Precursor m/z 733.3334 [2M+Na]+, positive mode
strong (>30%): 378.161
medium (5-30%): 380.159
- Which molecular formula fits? C20H25N3OS
- Instrument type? Bruker timsTOF Pro 2
- Collision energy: 40 eV
- Collision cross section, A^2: 268.9
